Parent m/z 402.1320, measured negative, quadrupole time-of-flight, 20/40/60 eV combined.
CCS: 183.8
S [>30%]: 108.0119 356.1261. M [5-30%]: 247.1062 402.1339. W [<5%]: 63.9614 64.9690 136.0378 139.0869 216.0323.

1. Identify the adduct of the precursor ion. [M+HCOO]-
2. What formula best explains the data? C13H22F3N3O3S
3. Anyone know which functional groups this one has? sulfonamide, urea, pyrrolidine, trifluoromethyl
4. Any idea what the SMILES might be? CCC=CCNC(=O)N1CC(C(F)(F)F)C(S(=O)(=O)N(C)C)C1
